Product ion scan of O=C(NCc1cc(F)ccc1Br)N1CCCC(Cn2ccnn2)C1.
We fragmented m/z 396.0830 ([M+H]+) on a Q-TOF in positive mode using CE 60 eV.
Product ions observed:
data:
  79.055: 58  # C6H7+
  81.070: 57  # C6H9+
  82.040: 25  # C3H4N3+
  98.097: 52  # C6H12N+
  108.037: 31  # C7H5F+
  111.055: 43  # C5H7N2O+
  186.955: 100  # C7H5BrF+
  193.109: 43  # C9H13N4O+
Collision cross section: 178.7
